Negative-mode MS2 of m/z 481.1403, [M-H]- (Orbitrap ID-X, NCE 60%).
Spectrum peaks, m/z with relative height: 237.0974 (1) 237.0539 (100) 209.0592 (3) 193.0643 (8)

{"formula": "C28H22N2O6", "groups": "carboxylic acid; amide; benzene ring; indole", "smiles": "O=C(COc1ccc2c(-c3ccccc3)cc(=O)oc2c1)NC(Cc1c[nH]c2ccccc12)C(=O)O"}
